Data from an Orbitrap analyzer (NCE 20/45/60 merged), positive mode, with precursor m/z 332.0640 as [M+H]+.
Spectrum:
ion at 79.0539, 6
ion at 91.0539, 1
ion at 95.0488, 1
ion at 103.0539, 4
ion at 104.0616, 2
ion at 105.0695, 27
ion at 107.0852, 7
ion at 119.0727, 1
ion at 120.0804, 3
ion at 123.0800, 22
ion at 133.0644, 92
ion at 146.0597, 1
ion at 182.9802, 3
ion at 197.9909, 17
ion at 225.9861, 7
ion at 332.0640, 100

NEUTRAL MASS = 331.0572
FRAGMENTS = 197.9909 C8H9BrN+; 133.0644 C9H9O+; 105.0695 C8H9+
FORMULA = C17H18BrNO
SMILES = Cc1cc(C)cc(C(=O)Nc2c(C)cc(Br)cc2C)c1
